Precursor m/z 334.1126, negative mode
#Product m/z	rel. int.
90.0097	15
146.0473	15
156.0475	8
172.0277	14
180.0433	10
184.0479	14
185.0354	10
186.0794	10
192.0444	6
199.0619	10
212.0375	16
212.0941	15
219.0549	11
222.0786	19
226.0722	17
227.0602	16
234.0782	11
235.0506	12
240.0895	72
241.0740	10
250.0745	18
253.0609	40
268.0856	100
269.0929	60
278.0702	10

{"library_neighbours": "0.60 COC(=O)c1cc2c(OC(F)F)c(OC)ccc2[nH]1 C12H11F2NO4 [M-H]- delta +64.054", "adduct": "[M-H]-", "candidate_formulas": "C17H19ClFN3O (-0.6 ppm), C9H21Cl2F2N7 (-1.4 ppm), C15H15F2N5O2 (+1.5 ppm), C10H24ClFN3O4P (+6.5 ppm), C15H20F3NO2S (+9.5 ppm); 60 CHNOPSFCl formulas within 10 ppm", "formula": "C15H15F2N5O2", "groups": "methoxy; aniline nitrogen; benzene ring; pyrazole; pyrimidine", "smiles": "COc1cc(Nc2nc(C)nc3c2cnn3C)ccc1OC(F)F", "instrument": "Bruker timsTOF Pro 2", "collision_energy": "60 eV", "ccs": "177.8"}
